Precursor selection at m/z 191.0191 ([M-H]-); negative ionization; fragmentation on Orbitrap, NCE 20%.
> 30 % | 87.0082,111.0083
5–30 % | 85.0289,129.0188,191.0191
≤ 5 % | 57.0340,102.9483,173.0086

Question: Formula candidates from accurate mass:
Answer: C7H7ClF2N2 (-1.1 ppm), C6H8O7 (-3.3 ppm), C7H9FO3S (+3.8 ppm); 4 CHNOPSFCl formulas within 5 ppm
Question: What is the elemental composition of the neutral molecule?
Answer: C6H8O7
Question: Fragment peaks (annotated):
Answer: 129.0188 C5H5O4-; 111.0083 C5H3O3-; 87.0082 C3H3O3-; 85.0289 C4H5O2-; 57.0340 C3H5O-
Question: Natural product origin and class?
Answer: Fatty acids > Fatty Acids and Conjugates
Question: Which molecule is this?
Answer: citric acid
Question: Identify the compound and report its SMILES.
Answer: O=C(O)CC(O)(CC(=O)O)C(=O)O
Question: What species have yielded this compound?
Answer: Caenorhabditis elegans, Aronia melanocarpa, among others
